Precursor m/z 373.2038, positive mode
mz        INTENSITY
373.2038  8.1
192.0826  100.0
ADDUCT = [M+H]+
NEUTRAL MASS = 372.1962
CANDIDATE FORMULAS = C17H34F2O2S2 (-0.8 ppm), C20H25FN4O2 (+1.0 ppm), C16H30F2O7 (+1.5 ppm), C13H30F2N6S2 (+6.4 ppm), C14H32N2O7S (+9.4 ppm); 65 CHNOPSFCl formulas within 10 ppm
FORMULA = C20H25FN4O2
SMILES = [nH]1nc(CC)c(CC)c(CNC(=O)c2ccc(N3CCCC3)c(F)c2)c1=O
INSTRUMENT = Bruker timsTOF Pro 2
COLLISION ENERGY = 20 eV
CCS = 196.8
